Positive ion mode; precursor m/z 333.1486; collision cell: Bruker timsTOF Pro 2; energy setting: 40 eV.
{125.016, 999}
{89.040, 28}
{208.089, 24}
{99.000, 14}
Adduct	[M+H]+
Formula	C17H21ClN4O
Precursor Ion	C17H22ClN4O+
Diagnostic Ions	125.016 = chlorobenzyl
Smiles	Cn1nccc1C(=O)NC1CCN(Cc2ccc(Cl)cc2)CC1
